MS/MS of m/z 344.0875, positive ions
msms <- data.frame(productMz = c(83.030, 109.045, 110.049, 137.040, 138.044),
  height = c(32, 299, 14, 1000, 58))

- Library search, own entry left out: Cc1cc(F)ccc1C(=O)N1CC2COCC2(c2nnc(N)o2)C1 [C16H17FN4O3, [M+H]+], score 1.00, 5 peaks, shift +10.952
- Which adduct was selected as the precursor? [M+H]+
- Neutral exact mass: 343.0791
- Candidate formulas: C17H14FN3O2S (+3.3 ppm), C15H16F2NO4P (+5.0 ppm), C8H17F4N3O5S (-6.6 ppm), C17H11F2N3O3 (+9.8 ppm); 91 CHNOPSFCl formulas within 10 ppm
- Chemical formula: C17H14FN3O2S
- What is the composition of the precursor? C17H15FN3O2S+
- Key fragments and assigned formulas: 137.040 C8H6FO+, 109.045 C7H6F+
- Assigned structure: COc1cccc(-c2nsc(NC(=O)c3ccc(F)cc3C)n2)c1
- Instrument: Bruker timsTOF Pro 2
- Collision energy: 40 eV
